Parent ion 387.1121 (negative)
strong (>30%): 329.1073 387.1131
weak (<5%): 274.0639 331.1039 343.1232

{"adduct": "[M-H]-", "formula": "C20H21ClN2O4", "fragments": "343.1232 C19H20ClN2O2-; 329.1073 C18H18ClN2O2-", "neutral_losses": "CO2 (carbon dioxide) to 343.1232", "smiles": "c1c(Cl)cccc1CN1CCN(C(=O)c2cccc(OCC(=O)O)c2)CC1", "instrument": "Bruker timsTOF Pro 2", "collision_energy": "20 eV", "ccs": "192.2"}
